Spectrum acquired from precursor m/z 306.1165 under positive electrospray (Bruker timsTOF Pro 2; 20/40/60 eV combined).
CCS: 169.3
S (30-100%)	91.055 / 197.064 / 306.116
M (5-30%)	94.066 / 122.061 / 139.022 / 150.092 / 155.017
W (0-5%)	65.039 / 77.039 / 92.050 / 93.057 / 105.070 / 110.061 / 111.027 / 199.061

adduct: [M+H]+
formula: C16H19NO3S
smiles: Cc1cccc(S(=O)(=O)CCCn2ccc(C)cc2=O)c1
